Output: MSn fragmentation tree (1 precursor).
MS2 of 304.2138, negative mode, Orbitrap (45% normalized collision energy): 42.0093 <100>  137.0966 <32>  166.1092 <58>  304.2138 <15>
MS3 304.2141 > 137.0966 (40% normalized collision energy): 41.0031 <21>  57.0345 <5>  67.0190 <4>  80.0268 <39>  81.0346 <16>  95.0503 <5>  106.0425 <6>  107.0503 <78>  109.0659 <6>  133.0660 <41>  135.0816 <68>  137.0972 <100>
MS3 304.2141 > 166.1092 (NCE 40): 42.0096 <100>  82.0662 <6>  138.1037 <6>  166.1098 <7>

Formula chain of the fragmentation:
C16H26N5O- -(C7H13N5)-> C9H13O-
C16H26N5O- -(C9H14O)-> C7H12N5-
1. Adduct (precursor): [M-H]-
2. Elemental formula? C16H27N5O
3. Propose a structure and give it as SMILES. C1CCCC(CC(=O)N2CCCC(Cc3nn[nH]n3)C2)C1C
